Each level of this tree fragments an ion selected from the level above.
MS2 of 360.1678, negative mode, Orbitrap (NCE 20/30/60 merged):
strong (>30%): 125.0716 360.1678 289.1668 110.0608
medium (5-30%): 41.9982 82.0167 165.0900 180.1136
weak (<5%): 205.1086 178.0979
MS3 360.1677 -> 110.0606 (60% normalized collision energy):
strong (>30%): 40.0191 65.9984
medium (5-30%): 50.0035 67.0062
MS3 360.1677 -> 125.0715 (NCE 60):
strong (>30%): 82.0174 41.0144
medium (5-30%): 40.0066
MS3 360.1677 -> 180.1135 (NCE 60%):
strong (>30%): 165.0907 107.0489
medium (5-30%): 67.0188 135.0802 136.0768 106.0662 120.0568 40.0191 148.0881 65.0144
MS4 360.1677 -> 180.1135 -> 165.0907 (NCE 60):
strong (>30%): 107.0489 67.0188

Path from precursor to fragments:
C17H22N5O4- -(C11H14N4O3)-> C6H8NO-
C17H22N5O4- -(C11H13N3O3)-> C6H9N2O-
C17H22N5O4- -(C8H8N2O3)-> C9H14N3O- -(CH3)-> C8H11N3O-
adduct	[M-H]-
formula	C17H23N5O4
smiles	CC(C)c1cc(NC(=O)C(=O)Nc2cc(C3CCCOC3)nn2C)no1
